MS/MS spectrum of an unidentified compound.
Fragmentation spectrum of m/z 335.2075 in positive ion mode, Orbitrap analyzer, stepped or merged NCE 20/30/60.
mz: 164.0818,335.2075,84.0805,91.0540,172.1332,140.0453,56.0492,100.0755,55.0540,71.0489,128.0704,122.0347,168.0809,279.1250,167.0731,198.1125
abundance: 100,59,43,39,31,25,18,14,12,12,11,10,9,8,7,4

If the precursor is [M+H]+, then M = 335.2075 - 1.0073 = 334.2002 Da.
Entry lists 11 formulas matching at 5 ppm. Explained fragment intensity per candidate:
C17H26N4O3 -0.8 ppm, 93%
C11H27N8O2P +2.3 ppm, 65%
C10H26N10OS -2.9 ppm, 41%
C10H23FN10O2 +3.8 ppm, 62%
C14H27FN4O4 -4.2 ppm, 42%
The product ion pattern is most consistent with C17H26N4O3 (mass error -0.8 ppm, RDBE 7).
Identify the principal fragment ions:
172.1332 C9H18NO2+, loss of C8H9N3O
164.0818 C8H10N3O+, loss of C9H17NO2
128.0704 C6H10NO2+, loss of C11H17N3O
100.0755 C5H10NO+, loss of C12H17N3O2
91.0540 C7H7+, loss of C10H20N4O3
84.0805 C5H10N+, loss of C12H17N3O3; tetrahydropyridinium (piperidine type)
71.0489 C4H7O+, loss of C13H20N4O2
56.0492 C3H6N+, loss of C14H21N3O3
55.0540 C4H7+, loss of C13H20N4O3
Assigned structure O=C(Nc1cc2n(n1)CCCC2)N1CCC(OC2CCOC2)CC1; molecular formula C17H26N4O3.
